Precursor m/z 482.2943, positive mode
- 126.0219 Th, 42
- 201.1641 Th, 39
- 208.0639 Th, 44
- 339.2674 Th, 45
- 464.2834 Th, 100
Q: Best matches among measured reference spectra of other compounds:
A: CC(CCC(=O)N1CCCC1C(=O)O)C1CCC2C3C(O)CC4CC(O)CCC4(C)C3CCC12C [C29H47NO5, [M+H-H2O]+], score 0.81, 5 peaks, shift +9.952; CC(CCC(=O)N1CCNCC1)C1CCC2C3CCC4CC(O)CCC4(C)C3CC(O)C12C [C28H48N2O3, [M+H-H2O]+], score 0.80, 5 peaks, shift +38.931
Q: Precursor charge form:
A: [M+H-H2O]+
Q: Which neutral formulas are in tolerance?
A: C22H42ClN9S (+0.7 ppm), C26H45NO6S (+1.7 ppm), C19H40ClF2N9O2 (+2.9 ppm); 52 CHNOPSFCl formulas within 5 ppm
Q: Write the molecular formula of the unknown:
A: C26H45NO6S
Q: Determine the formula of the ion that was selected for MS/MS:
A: C26H44NO5S+
Q: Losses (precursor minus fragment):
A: H2O (water) to 464.2834
Q: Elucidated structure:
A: CC12CCC3C(C(O)CC4CC(O)CCC43C)C1CCC2C(C)CCC(=O)NCCS(=O)(=O)O
Q: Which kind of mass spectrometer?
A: Orbitrap ID-X
Q: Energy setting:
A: NCE 20%
